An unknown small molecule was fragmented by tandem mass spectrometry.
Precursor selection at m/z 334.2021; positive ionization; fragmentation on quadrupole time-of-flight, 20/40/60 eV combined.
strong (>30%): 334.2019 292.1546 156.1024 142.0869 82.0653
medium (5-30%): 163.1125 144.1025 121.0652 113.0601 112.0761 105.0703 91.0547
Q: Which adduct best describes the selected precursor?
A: [M+H]+
Q: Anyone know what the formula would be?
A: C19H27NO4
Q: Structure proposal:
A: Cc1cc(OCC(=O)N2CCC(C(=O)OC)CC2)ccc1C(C)C
